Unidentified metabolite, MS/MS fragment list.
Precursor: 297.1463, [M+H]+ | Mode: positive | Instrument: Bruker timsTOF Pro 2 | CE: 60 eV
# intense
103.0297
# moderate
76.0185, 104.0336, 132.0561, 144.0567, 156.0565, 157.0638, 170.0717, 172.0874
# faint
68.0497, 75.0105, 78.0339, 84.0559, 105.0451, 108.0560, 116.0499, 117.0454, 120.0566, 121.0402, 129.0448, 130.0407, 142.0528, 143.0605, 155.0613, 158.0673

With [M+H]+ as the ion type, we get M = 297.1463 - 1.0073 = 296.1390.
10 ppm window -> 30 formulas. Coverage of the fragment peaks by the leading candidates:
C15H16N6O +1.6 ppm, 95%
C12H17FN6O2 -2.3 ppm, 87%
C13H21N4O2P -4.0 ppm, 87%
Chosen: C15H16N6O. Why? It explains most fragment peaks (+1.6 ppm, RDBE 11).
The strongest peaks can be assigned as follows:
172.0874 C10H10N3+, loss of C5H7N3O
170.0717 C10H8N3+, loss of C5H9N3O
156.0565 C9H6N3+, loss of C6H11N3O
144.0567 C8H6N3+, loss of C7H11N3O
132.0561 C7H6N3+, loss of C8H11N3O
103.0297 C6H3N2+, loss of C9H14N4O
76.0185 C5H2N+, loss of C10H15N5O
These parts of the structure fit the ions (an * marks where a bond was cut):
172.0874 *C1CCN(c2ccc(C#N)cn2)C1
170.0717 *C1CCN(c2ccc(C#N)cn2)C1
156.0565 *CCN(C*)c1ccc(C#N)cn1
103.0297 *c1ccc(C#N)cn1
Taken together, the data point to O=C(C)Nc1ccn(C2CCN(c3ccc(C#N)cn3)C2)n1 (C15H16N6O).
